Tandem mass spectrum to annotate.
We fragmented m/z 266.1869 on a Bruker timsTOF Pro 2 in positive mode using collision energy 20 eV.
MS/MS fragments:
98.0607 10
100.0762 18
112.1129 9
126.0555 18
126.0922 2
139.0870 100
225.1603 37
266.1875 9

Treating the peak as [M+H]+ leaves a neutral of 266.1869 - 1.0073 = 265.1796 Da.
Considering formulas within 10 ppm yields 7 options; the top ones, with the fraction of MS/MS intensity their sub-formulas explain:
C14H23N3O2 +2.2 ppm, 100%
C9H24ClN7 +5.5 ppm, 33%
C7H20FN9O +8.1 ppm, 39%
With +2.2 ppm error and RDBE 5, C14H23N3O2 fits the fragments better than the alternatives.
Breaking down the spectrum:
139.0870 C7H11N2O+, loss of C7H13NO
112.1129 C7H14N+, loss of C7H10N2O2
100.0762 C5H10NO+, loss of C9H14N2O
98.0607 C5H8NO+, loss of C9H16N2O
These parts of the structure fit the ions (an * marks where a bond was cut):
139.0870 *CN(C)c1c(C)noc1C
98.0607 *c1c(C)noc1C
The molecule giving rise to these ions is c1(C)noc(C)c1N(C)CC(=O)N1CCCCC1C (C14H23N3O2).
